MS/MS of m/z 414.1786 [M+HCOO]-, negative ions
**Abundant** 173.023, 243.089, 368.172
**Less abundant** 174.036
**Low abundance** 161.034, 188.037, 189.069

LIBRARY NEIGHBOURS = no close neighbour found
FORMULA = C19H23N5O3
FRAGMENTS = 368.172 C19H22N5O3-; 243.089 C12H11N4O2-
GROUPS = nitrile, urea, piperazine, furan
NAME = 4-[4-cyano-2-(furan-2-yl)-1,3-oxazol-5-yl]-N-(2-methylcyclopentyl)piperazine-1-carboxamide
SMILES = n1c(-c2ccco2)oc(N2CCN(C(=O)NC3CCCC3C)CC2)c1C#N
INSTRUMENT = Bruker timsTOF Pro 2
COLLISION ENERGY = stepped 20/40/60 eV
CCS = 206.7
